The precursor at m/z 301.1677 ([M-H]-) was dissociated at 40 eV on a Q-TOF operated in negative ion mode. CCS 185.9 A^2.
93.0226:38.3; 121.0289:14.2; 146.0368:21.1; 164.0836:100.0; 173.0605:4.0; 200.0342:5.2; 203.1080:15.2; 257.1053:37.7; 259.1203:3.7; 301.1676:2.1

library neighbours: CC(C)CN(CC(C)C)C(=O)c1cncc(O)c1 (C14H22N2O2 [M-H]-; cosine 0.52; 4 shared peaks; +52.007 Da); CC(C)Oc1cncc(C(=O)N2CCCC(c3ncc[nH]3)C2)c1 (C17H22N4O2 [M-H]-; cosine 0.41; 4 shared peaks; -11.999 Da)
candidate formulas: C9H22N10S (0.0 ppm), C16H22N4O2 (+2.3 ppm), C15H26O6 (+6.7 ppm), C9H19FN10O (+7.4 ppm); 16 CHNOPSFCl formulas within 10 ppm
formula: C16H22N4O2
neutral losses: C3H6 (propene) to 259.1203
name: N-(3-butyl-1H-pyrazol-5-yl)-5-(propan-2-yloxy)pyridine-3-carboxamide
smiles: CCCCc1cc(NC(=O)c2cncc(OC(C)C)c2)[nH]n1
